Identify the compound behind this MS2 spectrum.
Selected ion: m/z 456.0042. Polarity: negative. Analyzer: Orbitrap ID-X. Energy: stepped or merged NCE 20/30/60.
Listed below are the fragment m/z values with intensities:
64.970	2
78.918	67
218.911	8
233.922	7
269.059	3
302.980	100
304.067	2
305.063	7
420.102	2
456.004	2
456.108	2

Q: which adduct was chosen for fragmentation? [M-H]-. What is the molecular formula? C17H20BrN3O3S2. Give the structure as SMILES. O=S(=O)(c1cccc(Br)c1)N1CCN(C(=O)NC(C)c2cccs2)CC1.
